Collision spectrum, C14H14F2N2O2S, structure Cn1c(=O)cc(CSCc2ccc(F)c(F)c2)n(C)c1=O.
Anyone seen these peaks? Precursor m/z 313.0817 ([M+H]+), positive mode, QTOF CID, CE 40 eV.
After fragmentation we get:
84.0452 (I=6)
97.0527 (I=20)
125.0714 (I=16) (C6H9N2O+)
127.0360 (I=15) (C7H5F2+)
140.0585 (I=5) (C6H8N2O2+)
141.0665 (I=100) (C6H9N2O2+)
154.0743 (I=75) (C7H10N2O2+)
185.0388 (I=7)
